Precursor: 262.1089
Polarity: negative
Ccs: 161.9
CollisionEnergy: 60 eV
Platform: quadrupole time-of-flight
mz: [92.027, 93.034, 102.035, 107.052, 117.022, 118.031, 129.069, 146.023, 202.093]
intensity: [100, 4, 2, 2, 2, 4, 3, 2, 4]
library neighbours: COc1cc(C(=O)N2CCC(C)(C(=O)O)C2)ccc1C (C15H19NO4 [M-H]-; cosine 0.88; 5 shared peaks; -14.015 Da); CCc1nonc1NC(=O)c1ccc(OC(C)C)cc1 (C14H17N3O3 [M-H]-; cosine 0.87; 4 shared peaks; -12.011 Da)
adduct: [M-H]-
candidate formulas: C14H17NO4 (+1.6 ppm), C11H18FNO5 (-2.8 ppm), C7H14F5N5 (-2.9 ppm), C15H13N5 (-3.5 ppm), C5H16F3N7S (+8.3 ppm); 14 CHNOPSFCl formulas within 10 ppm
formula: C14H17NO4
fragments: 118.031 C7H4NO-, 93.034 C6H5O-, 92.027 C6H4O-
smiles: COc1cccc(C(=O)N2CCC(C)(C(=O)O)C2)c1
